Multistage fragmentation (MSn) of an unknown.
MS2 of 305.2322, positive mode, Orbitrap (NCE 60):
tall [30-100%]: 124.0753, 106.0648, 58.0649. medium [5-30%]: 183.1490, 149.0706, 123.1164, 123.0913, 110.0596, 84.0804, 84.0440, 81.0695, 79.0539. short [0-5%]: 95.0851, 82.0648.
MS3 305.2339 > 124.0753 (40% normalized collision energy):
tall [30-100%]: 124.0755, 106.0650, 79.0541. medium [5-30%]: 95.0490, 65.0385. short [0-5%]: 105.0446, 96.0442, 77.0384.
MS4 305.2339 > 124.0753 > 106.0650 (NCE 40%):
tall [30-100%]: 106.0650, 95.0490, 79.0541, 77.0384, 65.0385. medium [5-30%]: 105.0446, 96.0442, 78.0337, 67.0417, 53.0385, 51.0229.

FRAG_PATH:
C17H29N4O+ -(C10H19N3)-> C7H10NO+ -(H2O)-> C7H8N+
adduct	[M+H]+
formula	C17H28N4O
smiles	N1C(C)(C)CC(NC(=O)NCc2ncccc2C)CC1(C)C
